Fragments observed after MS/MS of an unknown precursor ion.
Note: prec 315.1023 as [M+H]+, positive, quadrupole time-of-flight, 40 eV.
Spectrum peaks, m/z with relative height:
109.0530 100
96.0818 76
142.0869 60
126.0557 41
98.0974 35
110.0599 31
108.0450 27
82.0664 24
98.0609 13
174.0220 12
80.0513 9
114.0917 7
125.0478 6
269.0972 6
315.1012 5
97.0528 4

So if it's [M+H]+, the molecule itself is 315.1023 - 1.0073 = 314.0950 Da.
formula_candidates=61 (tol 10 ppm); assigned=C13H18N2O5S; error=+4.4 ppm; rdbe=6
Proposed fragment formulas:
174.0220 C6H8NO3S+, loss of C7H11NO2
142.0869 C7H12NO2+, loss of C6H7NO3S
126.0557 C6H8NO2+, loss of C7H11NO3S
109.0530 C6H7NO+, loss of C7H12NO4S
108.0450 C6H6NO+, loss of C7H13NO4S
98.0974 C6H12N+, loss of C7H7NO5S
98.0609 C5H8NO+, loss of C8H11NO4S
96.0818 C6H10N+, loss of C7H9NO5S
82.0664 C5H8N+, loss of C8H11NO5S
Pieces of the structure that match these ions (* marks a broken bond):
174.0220 *S(=O)(=O)c1cncc(OC)c1
142.0869 *N1CCCC(C)C1C(=O)O
126.0557 *C1CCCN(*)C1C(=O)O
109.0530 *c1cncc(OC)c1
The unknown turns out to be 1-[(5-methoxypyridin-3-yl)sulfonyl]-3-methylpiperidine-2-carboxylic acid; its formula is C13H18N2O5S and its SMILES is c1c(OC)cncc1S(=O)(=O)N1CCCC(C)C1C(=O)O.
